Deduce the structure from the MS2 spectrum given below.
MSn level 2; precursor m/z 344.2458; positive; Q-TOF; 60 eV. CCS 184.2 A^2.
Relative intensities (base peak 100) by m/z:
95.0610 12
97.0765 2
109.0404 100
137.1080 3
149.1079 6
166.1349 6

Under [M+H]+, neutral M equals 344.2458 - 1.0073 = 343.2385 Da.
The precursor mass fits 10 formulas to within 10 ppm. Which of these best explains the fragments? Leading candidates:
C16H30FN5O2 +0.5 ppm, 100%
C17H34N3O2P -1.0 ppm, 100%
C19H29N5O +3.8 ppm, 100%
Equal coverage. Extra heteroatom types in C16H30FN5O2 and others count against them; C19H29N5O stands (+3.8 ppm, RDBE 8).
Which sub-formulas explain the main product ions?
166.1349 C9H16N3+, loss of C10H14N2O
149.1079 C9H13N2+, loss of C10H17N3O
109.0404 C5H5N2O+, loss of C14H25N3
95.0610 C5H7N2+, loss of C14H23N3O
Parts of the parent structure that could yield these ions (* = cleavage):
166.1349 *N1CCC(Cc2cnn(C)c2)C1
149.1079 *c1cc(C)nn1C(CC)CC
109.0404 *C(=O)c1cc(C)nn1*
95.0610 *Cc1cnn(C)c1
The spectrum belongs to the C19H29N5O compound CCC(CC)n1nc(C)cc1C(=O)N1CCC(Cc2cnn(C)c2)C1.
